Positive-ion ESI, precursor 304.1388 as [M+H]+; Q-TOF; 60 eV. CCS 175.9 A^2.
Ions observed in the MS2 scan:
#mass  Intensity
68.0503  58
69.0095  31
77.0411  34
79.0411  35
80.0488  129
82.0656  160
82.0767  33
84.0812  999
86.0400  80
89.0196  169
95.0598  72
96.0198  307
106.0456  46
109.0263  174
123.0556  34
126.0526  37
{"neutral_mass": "303.1307", "precursor_ion": "C12H17F3N5O+", "fragments": "109.0263 C4H4F3+, 106.0456 C4H6F2N+, 96.0198 C3H2N3O+, 89.0196 C4H3F2+, 86.0400 C4H5FN+, 84.0812 C5H10N+, 82.0656 C5H8N+, 68.0503 C4H6N+", "diagnostic_ions": "84.0812 = tetrahydropyridinium (piperidine type)", "formula": "C12H16F3N5O", "rdbe": "6", "groups": "amide; secondary amine; piperidine; trifluoromethyl", "smiles": "O=C(NC1CC1C(F)(F)F)c1cnnn1C1CCNCC1", "name": "rac-1-(piperidin-4-yl)-N-[(1R,2R)-2-(trifluoromethyl)cyclopropyl]-1H-1,2,3-triazole-5-carboxamide"}
